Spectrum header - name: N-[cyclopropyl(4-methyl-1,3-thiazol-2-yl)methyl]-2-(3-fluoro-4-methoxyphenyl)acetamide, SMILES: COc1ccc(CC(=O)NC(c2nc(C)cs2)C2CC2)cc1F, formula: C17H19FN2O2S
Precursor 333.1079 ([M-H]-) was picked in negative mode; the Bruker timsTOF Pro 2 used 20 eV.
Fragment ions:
[98.008,9%] [124.033,100%] [139.056,46%] [193.044,22%] [259.093,2%] [284.098,3%] [299.122,4%] [318.085,2%] [333.108,56%]
